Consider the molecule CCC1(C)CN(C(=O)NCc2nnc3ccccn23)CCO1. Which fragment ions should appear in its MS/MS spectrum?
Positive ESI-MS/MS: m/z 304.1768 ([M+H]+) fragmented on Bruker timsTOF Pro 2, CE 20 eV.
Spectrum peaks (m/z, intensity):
130.1232 | 97 <C7H16NO+>
132.0565 | 73 <C7H6N3+>
175.0624 | 999 <C8H7N4O+>
304.1770 | 448 <C15H22N5O2+>
